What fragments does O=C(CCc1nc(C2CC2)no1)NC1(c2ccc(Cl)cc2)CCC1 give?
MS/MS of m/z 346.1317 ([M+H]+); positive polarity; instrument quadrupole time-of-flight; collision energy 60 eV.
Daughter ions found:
m/z;Intensität
75.023;6
83.060;2
89.039;4
99.000;2
101.039;33
102.046;55
115.054;30
125.016;72
127.054;8
128.062;22
129.070;60
130.078;65
137.016;100
150.024;3
165.047;3
